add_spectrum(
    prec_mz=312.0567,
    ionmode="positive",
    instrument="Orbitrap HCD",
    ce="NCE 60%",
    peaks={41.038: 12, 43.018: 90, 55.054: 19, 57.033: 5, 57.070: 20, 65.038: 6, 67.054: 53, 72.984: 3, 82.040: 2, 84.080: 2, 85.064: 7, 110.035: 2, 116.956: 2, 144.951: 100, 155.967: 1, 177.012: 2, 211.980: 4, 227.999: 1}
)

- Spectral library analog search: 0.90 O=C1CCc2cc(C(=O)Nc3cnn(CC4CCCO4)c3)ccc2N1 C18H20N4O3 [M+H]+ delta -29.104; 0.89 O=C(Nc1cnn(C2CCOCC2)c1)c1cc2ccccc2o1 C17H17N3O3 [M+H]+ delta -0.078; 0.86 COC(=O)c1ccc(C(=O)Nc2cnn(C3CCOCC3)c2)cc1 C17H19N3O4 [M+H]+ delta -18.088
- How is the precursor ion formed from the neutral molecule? [M+H]+
- exact_mass_neutral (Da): 311.0495
- Elemental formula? C13H14ClN3O2S
- What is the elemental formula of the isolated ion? C13H15ClN3O2S+
- Structure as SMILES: n1cc(NC(=O)c2ccc(Cl)s2)cn1CC1CCCO1
